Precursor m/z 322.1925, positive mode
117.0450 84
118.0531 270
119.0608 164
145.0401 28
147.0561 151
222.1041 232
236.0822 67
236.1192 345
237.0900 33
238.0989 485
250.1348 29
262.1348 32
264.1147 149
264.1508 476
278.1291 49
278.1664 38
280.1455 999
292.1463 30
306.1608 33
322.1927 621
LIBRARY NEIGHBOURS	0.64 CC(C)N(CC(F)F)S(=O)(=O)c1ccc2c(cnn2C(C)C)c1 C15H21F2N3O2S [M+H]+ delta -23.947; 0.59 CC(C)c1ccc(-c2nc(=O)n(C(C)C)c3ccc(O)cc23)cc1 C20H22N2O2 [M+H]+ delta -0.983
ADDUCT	[M+H]+
CANDIDATE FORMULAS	C17H24FN3O2 (-0.1 ppm), C20H23N3O (+3.5 ppm), C15H29FNO3P (-5.2 ppm), C12H27N5O3S (+5.5 ppm); 15 CHNOPSFCl formulas within 10 ppm
FORMULA	C20H23N3O
SMILES	CC(C)c1cccc(C(C)C)c1NC(=O)c1ccc2nccn2c1
NAME	N-[2,6-bis(propan-2-yl)phenyl]imidazo[1,2-a]pyridine-6-carboxamide
INSTRUMENT	Bruker timsTOF Pro 2
COLLISION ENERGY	40 eV
CCS	180.4
